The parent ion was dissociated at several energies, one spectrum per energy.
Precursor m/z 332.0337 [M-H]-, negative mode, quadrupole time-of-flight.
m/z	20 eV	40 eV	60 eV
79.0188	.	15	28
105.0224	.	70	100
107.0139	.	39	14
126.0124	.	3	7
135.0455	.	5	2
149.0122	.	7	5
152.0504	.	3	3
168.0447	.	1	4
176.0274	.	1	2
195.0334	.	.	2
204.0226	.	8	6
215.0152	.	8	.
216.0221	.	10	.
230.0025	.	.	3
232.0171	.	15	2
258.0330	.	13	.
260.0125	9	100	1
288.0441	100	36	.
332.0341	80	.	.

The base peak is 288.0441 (C15H11ClNO3-) when the collision energy is low and 105.0224 (C6H3NO-) when it is high.
For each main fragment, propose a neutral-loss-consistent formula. 288.0441 C15H11ClNO3-, 260.0125 C13H7ClNO3-, 258.0330 C14H9ClNO2-, 232.0171 C12H7ClNO2-, 107.0139 C6H3O2-, 105.0224 C6H3NO-, 79.0188 C5H3O-
Molecular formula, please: C16H12ClNO5
2D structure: O=C(Nc1cc(Cl)ccc1C(=O)O)c1ccc2c(c1)OCCO2
Any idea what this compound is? 4-chloro-2-(2,3-dihydro-1,4-benzodioxine-6-amido)benzoic acid
